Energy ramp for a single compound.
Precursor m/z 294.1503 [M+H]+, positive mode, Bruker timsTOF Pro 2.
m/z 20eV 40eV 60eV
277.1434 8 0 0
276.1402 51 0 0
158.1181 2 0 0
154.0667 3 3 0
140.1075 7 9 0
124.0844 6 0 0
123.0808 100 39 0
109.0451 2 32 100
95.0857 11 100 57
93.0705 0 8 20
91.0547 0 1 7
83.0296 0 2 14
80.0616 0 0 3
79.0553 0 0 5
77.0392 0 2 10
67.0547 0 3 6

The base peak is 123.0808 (C8H11O+) when the collision energy is low and 109.0451 (C7H6F+) when it is high.
Fragments	276.1402 C16H19FNO2+, 123.0808 C8H11O+, 109.0451 C7H6F+, 95.0857 C7H11+
Formula	C16H20FNO3
Smiles	O=C(Cc1ccc(F)cc1)NC1CCCCCC1C(=O)O
